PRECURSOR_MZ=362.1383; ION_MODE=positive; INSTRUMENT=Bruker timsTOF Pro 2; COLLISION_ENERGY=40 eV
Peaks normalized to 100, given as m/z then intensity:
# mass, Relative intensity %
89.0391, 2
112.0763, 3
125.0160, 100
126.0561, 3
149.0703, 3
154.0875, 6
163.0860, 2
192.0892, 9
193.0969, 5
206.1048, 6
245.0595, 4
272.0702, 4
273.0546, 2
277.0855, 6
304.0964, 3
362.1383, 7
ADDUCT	[M+H]+
NEUTRAL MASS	361.1306
PRECURSOR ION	C17H21ClN5O2+
FRAGMENTS	304.0964 C14H15ClN5O+; 272.0702 C13H11ClN5+; 125.0160 C7H6Cl+
DIAGNOSTIC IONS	125.0160 = chlorobenzyl
FORMULA	C17H20ClN5O2
RDBE	10
GROUPS	alcohol; methoxy; aniline nitrogen; benzene ring; pyrimidine; aryl chloride
SMILES	COCc1cc(N(CCCO)Cc2cccc(Cl)c2)n2ncnc2n1
NAME	3-{[(3-chlorophenyl)methyl][5-(methoxymethyl)-[1,2,4]triazolo[1,5-a]pyrimidin-7-yl]amino}propan-1-ol
